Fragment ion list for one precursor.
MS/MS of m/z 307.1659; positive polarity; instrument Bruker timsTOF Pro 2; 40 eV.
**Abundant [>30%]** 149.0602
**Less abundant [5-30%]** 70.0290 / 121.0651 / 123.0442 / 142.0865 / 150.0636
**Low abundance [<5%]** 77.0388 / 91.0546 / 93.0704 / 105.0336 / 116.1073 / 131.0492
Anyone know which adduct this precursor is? [M+H]+
Main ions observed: 149.0602 C9H9O2+; 142.0865 C7H12NO2+; 70.0290 C3H4NO+
Formula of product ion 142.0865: C7H12NO2+
Indicative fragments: 77.0388 = phenyl
Molecular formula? C16H22N2O4
Hydrogen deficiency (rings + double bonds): 7
Which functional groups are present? urea; benzene ring; morpholine
Can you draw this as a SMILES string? CCC1CN(C(=O)NCc2ccc3c(c2)OCCO3)CCO1
